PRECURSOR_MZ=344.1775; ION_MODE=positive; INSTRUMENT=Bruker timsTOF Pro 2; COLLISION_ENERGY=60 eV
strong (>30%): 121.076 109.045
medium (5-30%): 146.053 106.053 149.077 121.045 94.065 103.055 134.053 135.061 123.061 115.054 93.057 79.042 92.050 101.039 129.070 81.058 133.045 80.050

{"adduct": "[M+H]+", "neutral_mass": "343.1696", "precursor_ion": "C19H23FN3O2+", "fragments": "149.077 C10H10F+; 146.053 C10H7F+; 121.076 C7H9N2+; 121.045 C8H6F+; 109.045 C7H6F+; 106.053 C6H6N2+; 103.055 C8H7+; 94.065 C6H8N+", "diagnostic_ions": "109.045 = fluorobenzyl", "formula": "C19H22FN3O2", "rdbe": "10", "groups": "amide; aniline nitrogen; benzene ring; pyridine; aryl fluoride", "smiles": "CN(C)c1ccnc(C(=O)NC2(c3cccc(F)c3)CCOCC2)c1", "name": "4-(dimethylamino)-N-[4-(3-fluorophenyl)oxan-4-yl]pyridine-2-carboxamide"}
